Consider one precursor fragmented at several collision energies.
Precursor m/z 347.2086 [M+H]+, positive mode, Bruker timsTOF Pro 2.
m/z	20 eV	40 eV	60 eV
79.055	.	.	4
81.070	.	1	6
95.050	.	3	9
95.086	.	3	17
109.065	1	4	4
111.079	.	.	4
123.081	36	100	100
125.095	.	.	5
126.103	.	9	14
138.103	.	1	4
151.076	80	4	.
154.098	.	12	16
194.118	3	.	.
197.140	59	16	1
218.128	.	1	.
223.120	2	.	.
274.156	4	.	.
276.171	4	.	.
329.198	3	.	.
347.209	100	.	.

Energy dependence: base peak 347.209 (C18H27N4O3+) at low CE -> 123.081 (C8H11O+) at high CE.
{"formula": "C18H26N4O3", "smiles": "Cc1cc(C(C)C(=O)N2CCOC(c3nc(C(C)C)n[nH]3)C2)c(C)o1"}
